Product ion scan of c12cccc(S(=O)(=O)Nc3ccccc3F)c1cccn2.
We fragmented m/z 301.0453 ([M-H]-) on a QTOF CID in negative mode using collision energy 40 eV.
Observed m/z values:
| 质荷比 | 相对强度 | 归属 |
| ----- | ----- | ----- |
| 217.0774 | 100 |  |
| 110.0407 | 53 | C6H5FN- |
| 109.0328 | 48 |  |
| 235.0674 | 26 |  |
| 89.0265 | 21 | C6H3N- |
| 144.0452 | 20 |  |
| 237.0836 | 20 |  |
| 301.0437 | 12 | C15H10FN2O2S- |
| 152.9887 | 5 | C6H3NO2S- |
| 215.0609 | 4 |  |
| 88.0184 | 3 | C6H2N- |
| 191.0614 | 3 |  |
| 216.0679 | 2 |  |
| 128.0506 | 2 | C9H6N- |
